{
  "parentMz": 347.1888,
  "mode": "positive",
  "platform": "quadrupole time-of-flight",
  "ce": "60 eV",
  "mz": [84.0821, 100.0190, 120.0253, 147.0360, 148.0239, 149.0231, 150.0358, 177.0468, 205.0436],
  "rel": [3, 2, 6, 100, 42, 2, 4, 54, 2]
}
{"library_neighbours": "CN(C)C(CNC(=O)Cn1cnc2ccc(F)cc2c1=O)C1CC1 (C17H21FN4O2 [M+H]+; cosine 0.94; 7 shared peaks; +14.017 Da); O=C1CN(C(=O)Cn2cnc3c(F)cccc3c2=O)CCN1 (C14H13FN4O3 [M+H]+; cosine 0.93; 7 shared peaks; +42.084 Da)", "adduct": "[M+H]+", "candidate_formulas": "C18H23FN4O2 (+2.9 ppm), C10H22N10O4 (-3.0 ppm), C13H26N6O3S (+8.1 ppm); 42 CHNOPSFCl formulas within 10 ppm", "formula": "C18H23FN4O2", "fragments": "177.0468 C9H6FN2O+, 147.0360 C8H4FN2+", "smiles": "CC(CNC(=O)Cn1cnc2ccc(F)cc2c1=O)CN1CCCC1"}
